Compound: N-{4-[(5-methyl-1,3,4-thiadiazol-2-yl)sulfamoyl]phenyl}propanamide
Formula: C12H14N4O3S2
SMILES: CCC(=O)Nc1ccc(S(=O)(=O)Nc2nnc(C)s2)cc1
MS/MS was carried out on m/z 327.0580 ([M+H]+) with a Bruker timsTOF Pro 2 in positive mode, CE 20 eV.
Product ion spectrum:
Peak: 108.0444, Intensity: 89; Peak: 116.0282, Intensity: 38 C3H6N3S+; Peak: 148.0762, Intensity: 203 C9H10NO+; Peak: 156.0122, Intensity: 102 C6H6NO2S+; Peak: 164.0712, Intensity: 32; Peak: 212.0385, Intensity: 999 C9H10NO3S+; Peak: 214.0358, Intensity: 61; Peak: 327.0586, Intensity: 373 C12H15N4O3S2+
CCS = 177.6
